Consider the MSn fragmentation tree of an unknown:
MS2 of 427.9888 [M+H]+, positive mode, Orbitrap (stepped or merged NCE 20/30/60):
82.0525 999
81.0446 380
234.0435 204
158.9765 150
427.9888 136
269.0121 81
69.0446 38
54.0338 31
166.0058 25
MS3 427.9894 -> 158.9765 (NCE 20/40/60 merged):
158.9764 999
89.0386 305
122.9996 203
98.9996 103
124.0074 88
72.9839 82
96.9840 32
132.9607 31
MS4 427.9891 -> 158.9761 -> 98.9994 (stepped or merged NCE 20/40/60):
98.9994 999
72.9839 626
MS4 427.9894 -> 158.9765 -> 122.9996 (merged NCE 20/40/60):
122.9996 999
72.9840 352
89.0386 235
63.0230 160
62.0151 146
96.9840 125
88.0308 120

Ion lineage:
C18H14Cl4N3O+ -(C11H9Cl2N3O)-> C7H5Cl2+ -(C2HCl)-> C5H4Cl+
C18H14Cl4N3O+ -(C11H9Cl2N3O)-> C7H5Cl2+ -(ClH)-> C7H4Cl+
Which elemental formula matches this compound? C18H13Cl4N3O. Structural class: Halobenzenes. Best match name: oxiconazole. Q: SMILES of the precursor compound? Clc1ccc(CON=C(Cn2ccnc2)c2ccc(Cl)cc2Cl)c(Cl)c1.
